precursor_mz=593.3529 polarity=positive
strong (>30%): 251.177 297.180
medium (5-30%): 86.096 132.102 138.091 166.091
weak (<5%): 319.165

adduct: [2M+H]+
formula: C15H24N2O4
diagnostic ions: 86.096 = leucine/isoleucine immonium
rdbe: 5
smiles: CCC(C)C(NC(=O)C(C)Cc1c(C)noc1C)C(=O)O
instrument: Bruker timsTOF Pro 2
collision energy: 40 eV
ccs: 236.6
